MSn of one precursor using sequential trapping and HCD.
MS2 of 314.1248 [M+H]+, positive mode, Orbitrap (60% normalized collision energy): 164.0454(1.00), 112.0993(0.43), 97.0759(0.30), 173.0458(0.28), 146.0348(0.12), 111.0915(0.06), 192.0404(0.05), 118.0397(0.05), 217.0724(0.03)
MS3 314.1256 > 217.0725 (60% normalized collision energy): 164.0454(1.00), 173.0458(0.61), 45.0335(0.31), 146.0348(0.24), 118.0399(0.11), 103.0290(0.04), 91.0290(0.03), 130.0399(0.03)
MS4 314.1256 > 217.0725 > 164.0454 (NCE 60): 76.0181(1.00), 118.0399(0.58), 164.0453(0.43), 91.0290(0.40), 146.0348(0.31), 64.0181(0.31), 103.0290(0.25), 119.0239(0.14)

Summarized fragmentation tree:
C15H16N5O3+ -(C5H7NO)-> C10H9N4O2+ -(C3H3N)-> C7H6N3O2+
formula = C15H15N5O3
smiles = O=C(c1cc2c(=O)nc[nH]c2cn1)N1CCN(C2CC2)C(=O)C1
name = 1-cyclopropyl-4-{4-oxo-3H,4H-pyrido[3,4-d]pyrimidine-6-carbonyl}piperazin-2-one
